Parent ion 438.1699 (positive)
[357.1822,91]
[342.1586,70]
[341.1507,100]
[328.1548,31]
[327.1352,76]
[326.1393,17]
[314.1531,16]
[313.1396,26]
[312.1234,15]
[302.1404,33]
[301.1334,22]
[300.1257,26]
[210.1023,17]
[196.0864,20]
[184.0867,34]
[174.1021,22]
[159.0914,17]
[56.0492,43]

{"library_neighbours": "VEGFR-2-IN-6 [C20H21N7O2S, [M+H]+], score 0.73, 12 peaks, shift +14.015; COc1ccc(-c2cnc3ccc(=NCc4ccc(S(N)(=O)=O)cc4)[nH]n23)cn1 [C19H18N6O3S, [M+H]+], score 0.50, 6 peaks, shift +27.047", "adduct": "[M+H]+", "neutral_mass": "437.1634", "candidate_formulas": "C20H24F5NO4 (+0.2 ppm), C21H23N7O2S (-1.8 ppm), C12H31N5O8S2 (+2.8 ppm); 93 CHNOPSFCl formulas within 5 ppm", "formula": "C21H23N7O2S", "class": "Amines", "groups": "aniline nitrogen, sulfonamide, benzene ring, pyrazole, pyrimidine", "smiles": "c1cc(C)c(S(N)(=O)=O)cc1Nc1nccc(N(C)c2ccc3c(C)n(C)nc3c2)n1", "name": "Pazopanib", "instrument": "Orbitrap ID-X", "collision_energy": "NCE 60"}
